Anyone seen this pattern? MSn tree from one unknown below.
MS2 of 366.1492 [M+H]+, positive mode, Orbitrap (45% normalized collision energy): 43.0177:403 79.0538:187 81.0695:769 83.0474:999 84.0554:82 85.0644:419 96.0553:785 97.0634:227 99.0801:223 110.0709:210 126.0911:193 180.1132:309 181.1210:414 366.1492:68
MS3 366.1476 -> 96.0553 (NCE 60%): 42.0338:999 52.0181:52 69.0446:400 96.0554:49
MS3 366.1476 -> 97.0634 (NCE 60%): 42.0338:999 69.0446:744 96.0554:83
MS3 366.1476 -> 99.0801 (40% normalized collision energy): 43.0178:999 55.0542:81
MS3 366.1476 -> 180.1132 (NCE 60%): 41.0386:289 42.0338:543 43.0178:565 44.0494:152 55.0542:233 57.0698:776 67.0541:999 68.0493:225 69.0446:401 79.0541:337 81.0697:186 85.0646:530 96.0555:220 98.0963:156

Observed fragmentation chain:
C17H24N3O4S+ -(C13H18O4S)-> C4H6N3+
C17H24N3O4S+ -(C13H17O4S)-> C4H7N3+
C17H24N3O4S+ -(C11H13N3O3S)-> C6H11O+
C17H24N3O4S+ -(C8H10O3S)-> C9H14N3O+
Molecular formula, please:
C17H23N3O4S
Deduced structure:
O=S(=O)(CCOc1ccccc1)Nc1cnn(CC2CCCCO2)c1
